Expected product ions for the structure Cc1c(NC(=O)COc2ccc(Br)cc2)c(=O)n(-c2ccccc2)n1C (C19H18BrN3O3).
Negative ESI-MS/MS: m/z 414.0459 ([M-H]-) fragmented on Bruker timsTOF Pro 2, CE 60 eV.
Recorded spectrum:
LARGE at m/z 78.9180 / 92.0501.
MEDIUM at m/z 170.9442 / 214.0612.
